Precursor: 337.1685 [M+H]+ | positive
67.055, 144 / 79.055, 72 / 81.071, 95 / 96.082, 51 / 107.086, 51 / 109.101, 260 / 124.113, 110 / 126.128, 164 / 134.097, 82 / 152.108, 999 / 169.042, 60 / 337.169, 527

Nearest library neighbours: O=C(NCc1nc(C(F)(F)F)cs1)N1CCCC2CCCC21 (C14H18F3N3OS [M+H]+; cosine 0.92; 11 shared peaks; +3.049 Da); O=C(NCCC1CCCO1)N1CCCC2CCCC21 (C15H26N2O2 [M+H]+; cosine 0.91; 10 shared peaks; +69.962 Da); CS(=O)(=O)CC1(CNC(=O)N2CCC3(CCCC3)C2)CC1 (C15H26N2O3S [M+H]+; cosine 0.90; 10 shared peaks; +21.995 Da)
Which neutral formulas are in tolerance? C18H25ClN2O2 (+2.3 ppm), C9H21FN10OS (+2.3 ppm), C13H25FN4O3S (-5.7 ppm), C16H24ClF3N2 (+9.6 ppm); 45 CHNOPSFCl formulas within 10 ppm
State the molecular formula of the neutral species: C18H25ClN2O2
Which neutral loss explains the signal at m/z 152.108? C9H12ClNO
What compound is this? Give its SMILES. COc1cc(CCNC(=O)N2CCCC3(CCC3)C2)ccc1Cl
Instrument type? Bruker timsTOF Pro 2
Collision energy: stepped 20/40/60 eV
CCS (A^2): 178.1
